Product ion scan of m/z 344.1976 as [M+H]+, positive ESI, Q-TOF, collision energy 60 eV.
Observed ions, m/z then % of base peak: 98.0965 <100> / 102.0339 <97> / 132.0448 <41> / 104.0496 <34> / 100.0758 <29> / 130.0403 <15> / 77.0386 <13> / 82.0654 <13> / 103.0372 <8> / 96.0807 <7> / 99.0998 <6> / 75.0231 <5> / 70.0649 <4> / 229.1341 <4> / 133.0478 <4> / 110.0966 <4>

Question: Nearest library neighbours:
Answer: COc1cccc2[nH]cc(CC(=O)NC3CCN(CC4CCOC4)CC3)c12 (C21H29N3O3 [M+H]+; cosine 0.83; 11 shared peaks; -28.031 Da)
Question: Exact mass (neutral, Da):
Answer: 343.1896
Question: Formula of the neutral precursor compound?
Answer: C19H25N3O3
Question: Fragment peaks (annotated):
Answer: 132.0448 C8H6NO+; 104.0496 C7H6N+; 102.0339 C7H4N+; 100.0758 C5H10NO+; 98.0965 C6H12N+
Question: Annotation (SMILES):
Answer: N#Cc1cccc(OCC(=O)N2CCC(CN3CCOCC3)CC2)c1
Question: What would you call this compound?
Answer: 3-(2-{4-[(morpholin-4-yl)methyl]piperidin-1-yl}-2-oxoethoxy)benzonitrile
